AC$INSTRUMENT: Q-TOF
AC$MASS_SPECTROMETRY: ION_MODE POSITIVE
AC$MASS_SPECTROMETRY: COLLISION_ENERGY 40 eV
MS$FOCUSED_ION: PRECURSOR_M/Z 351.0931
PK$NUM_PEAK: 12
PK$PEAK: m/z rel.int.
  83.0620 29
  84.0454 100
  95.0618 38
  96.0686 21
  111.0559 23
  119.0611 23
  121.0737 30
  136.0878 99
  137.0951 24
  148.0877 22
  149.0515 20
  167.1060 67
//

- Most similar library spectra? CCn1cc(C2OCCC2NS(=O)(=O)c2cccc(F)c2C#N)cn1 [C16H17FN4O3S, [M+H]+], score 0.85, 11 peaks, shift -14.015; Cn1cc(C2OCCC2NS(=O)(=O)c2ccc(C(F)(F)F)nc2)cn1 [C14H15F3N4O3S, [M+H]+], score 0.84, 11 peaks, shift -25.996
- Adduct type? [M+H]+
- Possible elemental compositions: C14H22O6S2 (+0.1 ppm), C15H15FN4O3S (+2.7 ppm), C19H20Cl2O2 (+5.1 ppm), C12H19FN4O3S2 (-7.0 ppm), C9H16Cl2N10O (-7.8 ppm); 116 CHNOPSFCl formulas within 10 ppm
- Candidate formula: C15H15FN4O3S
- Assigned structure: c1nn(C)cc1C1OCCC1NS(=O)(=O)c1cccc(F)c1C#N
